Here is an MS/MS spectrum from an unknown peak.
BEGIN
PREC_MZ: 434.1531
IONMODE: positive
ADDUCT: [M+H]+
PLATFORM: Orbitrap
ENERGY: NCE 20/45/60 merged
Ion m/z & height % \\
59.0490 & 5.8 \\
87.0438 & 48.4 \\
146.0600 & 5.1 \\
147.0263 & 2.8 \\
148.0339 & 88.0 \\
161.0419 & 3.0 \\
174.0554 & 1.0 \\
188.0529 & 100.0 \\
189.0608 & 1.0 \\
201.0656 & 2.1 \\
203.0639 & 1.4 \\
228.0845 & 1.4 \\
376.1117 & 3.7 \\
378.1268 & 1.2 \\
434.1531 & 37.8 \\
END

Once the [M+H]+ adduct is accounted for, M = 434.1531 - 1.0073 = 433.1458 Da.
Mass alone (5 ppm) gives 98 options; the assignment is C24H23N3O3S, error -0.4 ppm, RDBE 15.
Interpretation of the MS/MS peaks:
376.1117 C21H18N3O2S+, loss of C3H6O
188.0529 C11H10NS+, loss of C13H14N2O3
87.0438 C4H7O2+, loss of C20H17N3OS
59.0490 C3H7O+, loss of C21H17N3O2S
On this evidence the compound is PHT-7.3 (C24H23N3O3S), SMILES Cc1ccc(-c2csc(Cn3nc(CC4OCCCO4)c4ccccc4c3=O)n2)cc1.
Isomeric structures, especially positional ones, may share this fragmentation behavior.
